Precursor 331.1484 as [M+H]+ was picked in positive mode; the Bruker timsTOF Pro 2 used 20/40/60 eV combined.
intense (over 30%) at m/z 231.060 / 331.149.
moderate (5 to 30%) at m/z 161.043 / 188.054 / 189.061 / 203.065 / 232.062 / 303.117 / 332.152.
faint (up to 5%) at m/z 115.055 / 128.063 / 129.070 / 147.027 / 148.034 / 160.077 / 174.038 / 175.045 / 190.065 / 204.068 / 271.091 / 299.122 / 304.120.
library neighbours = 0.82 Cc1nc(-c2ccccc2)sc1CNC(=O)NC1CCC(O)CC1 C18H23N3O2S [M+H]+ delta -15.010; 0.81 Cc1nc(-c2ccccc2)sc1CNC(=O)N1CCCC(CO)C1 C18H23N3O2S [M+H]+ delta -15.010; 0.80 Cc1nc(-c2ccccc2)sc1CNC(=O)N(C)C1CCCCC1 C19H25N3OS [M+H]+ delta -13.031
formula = C18H22N2O2S
rdbe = 9
smiles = COC1(CC(=O)NCc2ccc(-c3scnc3C)cc2)CCC1
